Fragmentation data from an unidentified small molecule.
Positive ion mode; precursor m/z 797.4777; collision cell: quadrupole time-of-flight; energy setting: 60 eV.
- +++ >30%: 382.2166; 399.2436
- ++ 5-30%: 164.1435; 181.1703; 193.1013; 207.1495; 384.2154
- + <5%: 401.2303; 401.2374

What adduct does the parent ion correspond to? [2M+H]+. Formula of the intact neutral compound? C19H34N4O3S. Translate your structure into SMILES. CS(=O)(=O)N1CCC(CNC(=O)NCC2(N)C3CC4CC(C3)CC2C4)CC1. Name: 1-[(2-aminoadamantan-2-yl)methyl]-3-[(1-methanesulfonylpiperidin-4-yl)methyl]urea.
